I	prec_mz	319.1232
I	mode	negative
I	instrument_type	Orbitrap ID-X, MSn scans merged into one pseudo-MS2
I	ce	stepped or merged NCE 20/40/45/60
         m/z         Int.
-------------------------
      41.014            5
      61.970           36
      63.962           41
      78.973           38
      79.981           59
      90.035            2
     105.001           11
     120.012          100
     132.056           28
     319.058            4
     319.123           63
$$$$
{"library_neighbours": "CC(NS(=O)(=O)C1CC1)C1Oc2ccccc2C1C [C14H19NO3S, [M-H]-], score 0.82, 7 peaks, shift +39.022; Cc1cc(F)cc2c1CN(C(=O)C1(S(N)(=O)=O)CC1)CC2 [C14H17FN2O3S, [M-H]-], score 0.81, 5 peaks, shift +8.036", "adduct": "[M-H]-", "formula": "C15H20N4O2S", "precursor_ion": "C15H19N4O2S-", "smiles": "O=S(=O)(NC1CCCN(c2nc(C)ccc2C#N)C1)C1CC1"}
